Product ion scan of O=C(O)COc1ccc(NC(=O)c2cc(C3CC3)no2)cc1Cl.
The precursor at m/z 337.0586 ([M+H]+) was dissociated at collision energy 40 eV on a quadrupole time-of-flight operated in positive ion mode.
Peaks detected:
M/Z;RA;Ion
142.0056;1.00;C6H5ClNO+
82.0664;0.36;C5H8N+
108.0448;0.28;C6H6NO+
136.0406;0.21;C7H6NO2+
80.0510;0.18;C5H6N+
91.0413;0.14;C6H5N+
154.0062;0.13;C7H5ClNO+
68.0518;0.11;C4H6N+
104.0524;0.10;
155.0102;0.09;
94.0422;0.08;
110.0614;0.07;C6H8NO+
CCS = 168.3
